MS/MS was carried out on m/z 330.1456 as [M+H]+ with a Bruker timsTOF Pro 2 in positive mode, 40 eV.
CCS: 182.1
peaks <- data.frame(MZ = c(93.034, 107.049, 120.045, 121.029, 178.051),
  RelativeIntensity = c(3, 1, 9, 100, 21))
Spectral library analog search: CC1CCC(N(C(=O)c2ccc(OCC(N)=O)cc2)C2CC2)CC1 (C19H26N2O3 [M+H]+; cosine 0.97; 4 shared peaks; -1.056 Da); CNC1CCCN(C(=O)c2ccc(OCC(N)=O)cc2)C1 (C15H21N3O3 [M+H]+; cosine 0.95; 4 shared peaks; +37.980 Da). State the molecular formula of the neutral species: C17H19N3O4. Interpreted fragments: 178.051 C9H8NO3+, 121.029 C7H5O2+, 120.045 C7H6NO+. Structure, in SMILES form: Cc1cc(C2CCCN2C(=O)c2ccc(OCC(N)=O)cc2)no1. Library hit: 2-{4-[2-(5-methyl-1,2-oxazol-3-yl)pyrrolidine-1-carbonyl]phenoxy}acetamide.
